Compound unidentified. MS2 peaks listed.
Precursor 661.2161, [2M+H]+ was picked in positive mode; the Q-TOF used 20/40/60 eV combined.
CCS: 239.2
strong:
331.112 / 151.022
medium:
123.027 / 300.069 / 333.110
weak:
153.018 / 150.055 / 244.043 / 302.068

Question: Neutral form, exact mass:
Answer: 330.1038
Question: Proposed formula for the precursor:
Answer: C34H37N4O6S2+
Question: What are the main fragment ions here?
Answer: 300.069 C16H14NO3S+; 151.022 C8H7OS+; 123.027 C7H7S+
Question: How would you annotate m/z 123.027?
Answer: C7H7S+
Question: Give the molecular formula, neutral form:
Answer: C17H18N2O3S
Question: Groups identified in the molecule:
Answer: amide, methoxy, benzene ring, thiophene
Question: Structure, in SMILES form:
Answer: CNC(=O)c1ccc(OC)c(NC(=O)c2sccc2C2CC2)c1
